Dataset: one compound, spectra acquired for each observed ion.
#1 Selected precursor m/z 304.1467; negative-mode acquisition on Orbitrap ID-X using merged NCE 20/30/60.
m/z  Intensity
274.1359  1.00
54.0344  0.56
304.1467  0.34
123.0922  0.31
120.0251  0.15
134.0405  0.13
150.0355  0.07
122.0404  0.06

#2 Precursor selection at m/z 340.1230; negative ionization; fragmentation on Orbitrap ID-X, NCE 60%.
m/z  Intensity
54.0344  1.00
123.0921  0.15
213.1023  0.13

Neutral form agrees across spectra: 305.1540 from 304.1467 as [M-H]-; 305.1536 from 340.1230 as [M+Cl]-.
Q: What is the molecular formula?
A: C16H20FN3O2
Q: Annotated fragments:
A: from the [M+Cl]- precursor, 123.0921 C7H11N2-
Q: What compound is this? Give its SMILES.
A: CC(C)c1cc(C(=O)NC(CO)c2ccc(F)cc2)n(C)n1
